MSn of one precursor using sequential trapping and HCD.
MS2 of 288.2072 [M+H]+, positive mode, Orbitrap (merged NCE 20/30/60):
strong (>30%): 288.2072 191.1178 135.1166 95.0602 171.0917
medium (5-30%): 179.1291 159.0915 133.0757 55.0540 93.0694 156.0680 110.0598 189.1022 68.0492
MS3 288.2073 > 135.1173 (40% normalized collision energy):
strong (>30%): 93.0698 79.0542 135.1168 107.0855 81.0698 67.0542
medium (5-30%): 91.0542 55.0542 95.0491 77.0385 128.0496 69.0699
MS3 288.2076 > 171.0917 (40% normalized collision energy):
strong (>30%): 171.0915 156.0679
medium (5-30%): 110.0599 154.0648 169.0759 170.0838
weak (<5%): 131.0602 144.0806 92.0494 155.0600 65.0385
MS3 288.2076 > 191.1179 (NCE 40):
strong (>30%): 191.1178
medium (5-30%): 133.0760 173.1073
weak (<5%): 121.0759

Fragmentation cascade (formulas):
C17H26N3O+ -(C7H11N3O)-> C10H15+
C17H26N3O+ -(C6H15NO)-> C11H11N2+
C17H26N3O+ -(C6H11N)-> C11H15N2O+
FORMULA: C17H25N3O
SMILES: OC1CC2CN(CC3CCCC3)Cc3cccnc3N2C1
NAME: (4R,6S)-8-(cyclopentylmethyl)-2,8,14-triazatricyclo[8.4.0.0,2,6]tetradeca-1(14),10,12-trien-4-ol
